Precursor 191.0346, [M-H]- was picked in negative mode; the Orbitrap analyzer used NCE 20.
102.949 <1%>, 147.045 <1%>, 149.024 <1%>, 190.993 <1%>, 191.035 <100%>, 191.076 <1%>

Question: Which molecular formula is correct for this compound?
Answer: C10H8O4
Question: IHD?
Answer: 7
